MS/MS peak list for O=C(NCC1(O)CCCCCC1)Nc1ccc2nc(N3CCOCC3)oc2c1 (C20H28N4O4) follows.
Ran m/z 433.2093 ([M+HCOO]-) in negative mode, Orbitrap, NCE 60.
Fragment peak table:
dominant: 173.059 [C9H7N3O-], 44.998, 41.998 [CNO-]. intermediate: 218.093 [C11H12N3O2-]. minor: 174.067 [C9H8N3O-], 168.102 [C9H14NO2-], 160.051 [C8H6N3O-], 147.043 [C7H5N3O-].
